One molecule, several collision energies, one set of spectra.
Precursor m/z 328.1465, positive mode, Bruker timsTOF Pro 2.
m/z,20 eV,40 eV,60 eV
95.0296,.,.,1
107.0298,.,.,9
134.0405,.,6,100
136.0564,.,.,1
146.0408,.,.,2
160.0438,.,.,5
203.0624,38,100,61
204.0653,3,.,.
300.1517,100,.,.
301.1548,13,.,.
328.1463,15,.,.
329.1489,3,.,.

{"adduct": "[M+H-NH3]+", "fragments": "300.1517 C17H19FN3O+, 203.0624 C11H8FN2O+", "formula": "C18H21FN4O2", "name": "N-(1-carbamoylcyclopentyl)-5-(4-fluorophenyl)-N,1-dimethyl-1H-pyrazole-3-carboxamide", "smiles": "CN(C(=O)c1cc(-c2ccc(F)cc2)n(C)n1)C1(C(N)=O)CCCC1"}
